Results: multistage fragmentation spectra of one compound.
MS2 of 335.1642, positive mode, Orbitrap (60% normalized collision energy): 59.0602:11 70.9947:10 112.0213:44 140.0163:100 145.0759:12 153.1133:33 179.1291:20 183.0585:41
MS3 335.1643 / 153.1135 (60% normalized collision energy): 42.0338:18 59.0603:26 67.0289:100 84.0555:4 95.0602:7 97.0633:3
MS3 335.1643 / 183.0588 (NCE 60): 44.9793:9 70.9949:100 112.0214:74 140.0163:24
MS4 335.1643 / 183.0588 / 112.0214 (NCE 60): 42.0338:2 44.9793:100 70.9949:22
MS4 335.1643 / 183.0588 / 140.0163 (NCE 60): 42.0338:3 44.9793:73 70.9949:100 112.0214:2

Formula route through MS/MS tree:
C15H23N6OS+, minus C8H10N2OS gives C7H13N4+
C15H23N6OS+, minus C7H12N4 gives C8H11N2OS+, minus C3H5NO gives C5H6NS+
C15H23N6OS+, minus C7H12N4 gives C8H11N2OS+, minus C2H5N gives C6H6NOS+
Adduct	[M+H]+
Formula	C15H22N6OS
Smiles	CCNc1cc(NCCNC(=O)c2sc(C)nc2C)nc(C)n1
